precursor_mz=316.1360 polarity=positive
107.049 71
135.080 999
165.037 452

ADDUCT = [M+H]+
FORMULA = C18H21NO2S
PRECURSOR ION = C18H22NO2S+
FRAGMENTS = 165.037 C9H9OS+; 135.080 C9H11O+; 107.049 C7H7O+
SMILES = CCOc1ccc(CNC(=O)c2cc3c(s2)CCCC3)cc1
INSTRUMENT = Orbitrap ID-X
COLLISION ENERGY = NCE 20%
